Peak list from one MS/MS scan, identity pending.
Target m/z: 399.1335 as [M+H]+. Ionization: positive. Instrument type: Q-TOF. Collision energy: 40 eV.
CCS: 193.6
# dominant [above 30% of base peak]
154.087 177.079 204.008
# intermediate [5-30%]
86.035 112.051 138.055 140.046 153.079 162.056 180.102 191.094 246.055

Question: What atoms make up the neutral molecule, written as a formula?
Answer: C16H22N4O6S
Question: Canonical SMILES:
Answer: CCCn1c(O)nnc1S(=O)(=O)C(C)C(=O)Nc1ccc(OC)c(OC)c1
